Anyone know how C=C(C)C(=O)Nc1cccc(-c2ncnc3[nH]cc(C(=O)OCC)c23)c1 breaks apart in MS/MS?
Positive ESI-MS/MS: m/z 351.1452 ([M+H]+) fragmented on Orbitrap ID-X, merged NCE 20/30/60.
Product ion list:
41.0385(108)(C3H5+) 53.0021(39)(C3HO+) 69.0332(999)(C4H5O+) 249.0770(27)(C14H9N4O+) 287.0934(46)(C17H11N4O+) 305.1037(146)(C17H13N4O2+) 351.1451(80)(C19H19N4O3+)
